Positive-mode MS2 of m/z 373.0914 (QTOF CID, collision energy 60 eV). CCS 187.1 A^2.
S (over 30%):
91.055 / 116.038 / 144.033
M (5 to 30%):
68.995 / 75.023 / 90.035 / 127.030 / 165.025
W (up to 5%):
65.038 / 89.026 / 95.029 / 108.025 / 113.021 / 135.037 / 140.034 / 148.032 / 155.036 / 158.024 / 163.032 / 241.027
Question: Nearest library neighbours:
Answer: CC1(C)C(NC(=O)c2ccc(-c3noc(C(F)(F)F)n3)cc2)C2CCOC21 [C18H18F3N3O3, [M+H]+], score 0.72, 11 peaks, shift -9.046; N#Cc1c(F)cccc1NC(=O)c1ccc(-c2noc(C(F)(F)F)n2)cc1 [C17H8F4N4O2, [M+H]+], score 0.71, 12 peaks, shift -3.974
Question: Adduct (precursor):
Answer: [M+H]+
Question: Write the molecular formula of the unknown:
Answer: C18H11F3N4O2
Question: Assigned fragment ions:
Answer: 91.055 C7H7+, 75.023 C6H3+, 68.995 CF3+
Question: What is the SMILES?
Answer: FC(F)(F)c1nc(-c2ccc(-c3nc(Cc4ccccc4)no3)cc2)no1
